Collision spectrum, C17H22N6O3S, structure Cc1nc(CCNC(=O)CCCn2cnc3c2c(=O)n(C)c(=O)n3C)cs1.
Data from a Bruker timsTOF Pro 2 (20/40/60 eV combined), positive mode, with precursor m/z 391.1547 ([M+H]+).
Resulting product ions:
s (above 30% of base peak): 126.0375 [C6H8NS+], 211.0906 [C10H15N2OS+], 391.1558 [C17H23N6O3S+] | m (5-30%): 85.0107, 128.0341, 137.0713, 192.0771 [C9H10N3O2+], 213.0872 | w (below 5%): 164.0821, 249.0989 [C11H13N4O3+]
